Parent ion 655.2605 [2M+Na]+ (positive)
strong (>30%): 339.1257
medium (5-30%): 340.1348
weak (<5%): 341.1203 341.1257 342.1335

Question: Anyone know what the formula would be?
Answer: C16H20N4OS
Question: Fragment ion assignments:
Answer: 339.1257 C16H20N4NaOS+
Question: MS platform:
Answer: Bruker timsTOF Pro 2
Question: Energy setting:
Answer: 20 eV
Question: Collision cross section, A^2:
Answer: 263.7
